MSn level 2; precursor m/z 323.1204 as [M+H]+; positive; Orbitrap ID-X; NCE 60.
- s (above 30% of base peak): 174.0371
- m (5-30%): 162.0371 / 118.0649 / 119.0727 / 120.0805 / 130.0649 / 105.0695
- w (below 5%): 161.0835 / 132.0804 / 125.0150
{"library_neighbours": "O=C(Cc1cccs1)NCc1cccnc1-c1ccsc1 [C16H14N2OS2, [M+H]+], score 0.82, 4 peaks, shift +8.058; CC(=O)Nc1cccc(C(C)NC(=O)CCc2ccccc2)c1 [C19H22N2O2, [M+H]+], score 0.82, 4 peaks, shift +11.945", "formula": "C19H18N2OS", "smiles": "c1(SCC(=O)N2CCc3ccccc32)cn(C)c2ccccc12"}
